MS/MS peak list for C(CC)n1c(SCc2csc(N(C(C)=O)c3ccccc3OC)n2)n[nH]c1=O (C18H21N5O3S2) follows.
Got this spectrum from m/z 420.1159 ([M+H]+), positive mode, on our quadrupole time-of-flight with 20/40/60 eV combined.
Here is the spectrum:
**+++ (above 30% of base peak)** 204.0361; 219.0596; 261.0701; 420.1175
**++ (5-30%)** 100.0219; 107.0496; 128.0171; 186.0790; 188.0406; 221.0589; 378.1064
**+ (below 5%)** 134.0586
